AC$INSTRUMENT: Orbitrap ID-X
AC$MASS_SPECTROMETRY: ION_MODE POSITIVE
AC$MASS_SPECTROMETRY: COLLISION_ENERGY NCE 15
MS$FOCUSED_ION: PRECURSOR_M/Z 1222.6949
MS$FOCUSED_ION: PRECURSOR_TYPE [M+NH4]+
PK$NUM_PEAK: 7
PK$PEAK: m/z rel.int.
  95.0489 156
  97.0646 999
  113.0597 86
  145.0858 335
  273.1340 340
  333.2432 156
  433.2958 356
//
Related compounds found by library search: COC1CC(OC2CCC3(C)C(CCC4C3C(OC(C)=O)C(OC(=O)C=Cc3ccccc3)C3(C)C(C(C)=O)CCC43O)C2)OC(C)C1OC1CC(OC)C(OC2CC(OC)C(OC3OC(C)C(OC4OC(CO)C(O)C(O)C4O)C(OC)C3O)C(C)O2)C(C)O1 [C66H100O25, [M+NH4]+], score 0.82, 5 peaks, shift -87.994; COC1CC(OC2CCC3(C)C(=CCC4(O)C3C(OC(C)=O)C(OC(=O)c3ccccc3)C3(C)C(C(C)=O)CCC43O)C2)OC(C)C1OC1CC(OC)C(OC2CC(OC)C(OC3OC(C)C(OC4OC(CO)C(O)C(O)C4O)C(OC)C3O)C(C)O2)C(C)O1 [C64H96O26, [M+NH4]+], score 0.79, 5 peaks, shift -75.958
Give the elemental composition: C60H100O24
Peak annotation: 433.2958 C26H41O5+; 333.2432 C21H33O3+; 97.0646 C6H9O+
Q: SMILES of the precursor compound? CC=C(C)C(=O)OC(C)C1CCC2(O)C3CCC4CC(OC5CC(OC)C(OC6CC(OC)C(OC7CC(OC)C(OC8OC(C)C(OC9OC(CO)C(O)C(O)C9O)C(OC)C8O)C(C)O7)C(C)O6)C(C)O5)CCC4(C)C3C(O)C(O)C12C
